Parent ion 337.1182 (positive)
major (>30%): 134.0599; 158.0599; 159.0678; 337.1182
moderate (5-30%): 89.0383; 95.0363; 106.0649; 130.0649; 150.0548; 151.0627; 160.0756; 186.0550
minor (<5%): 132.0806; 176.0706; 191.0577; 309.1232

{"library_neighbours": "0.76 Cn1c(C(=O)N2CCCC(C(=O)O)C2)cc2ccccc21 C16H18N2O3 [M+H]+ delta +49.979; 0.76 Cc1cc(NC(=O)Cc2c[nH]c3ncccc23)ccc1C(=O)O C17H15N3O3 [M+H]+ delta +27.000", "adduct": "[M+H]+", "formula": "C19H16N2O4", "smiles": "n1(C)c(=O)cc(C(=O)Nc2ccc3c(c2)OCCO3)c2ccccc21", "name": "CeMMEC13", "instrument": "Orbitrap ID-X", "collision_energy": "stepped or merged NCE 20/45/60"}
